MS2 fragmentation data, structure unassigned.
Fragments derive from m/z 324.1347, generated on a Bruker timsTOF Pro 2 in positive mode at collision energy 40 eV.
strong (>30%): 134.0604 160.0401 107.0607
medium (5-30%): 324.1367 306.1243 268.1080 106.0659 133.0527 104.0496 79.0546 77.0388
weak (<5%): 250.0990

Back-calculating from [M+H]+, 324.1347 - 1.0073 yields a neutral mass of 323.1274 Da.
Exam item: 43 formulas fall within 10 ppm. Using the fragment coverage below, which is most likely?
C11H17N9OS -0.8 ppm, 93%
C18H17N3O3 +1.3 ppm, 100%
C13H18ClN7O +4.0 ppm, 100%
C12H18N7O2P +4.5 ppm, 100%
C11H14FN9O2 +6.1 ppm, 100%
Fragment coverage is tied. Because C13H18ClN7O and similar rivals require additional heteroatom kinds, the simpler C18H17N3O3 is chosen (+1.3 ppm; RDBE 12).
Assigned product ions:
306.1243 C18H16N3O2+, loss of water (H2O)
268.1080 C15H14N3O2+, loss of C3H4O
160.0401 C9H6NO2+, loss of C9H12N2O
134.0604 C8H8NO+, loss of C10H10N2O2
107.0607 C6H7N2+, loss of C12H11NO3
The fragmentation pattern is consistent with CCC(=O)Nc1ccc(NC(=O)c2cc3nc(C)ccc3o2)cc1, formula C18H17N3O3.
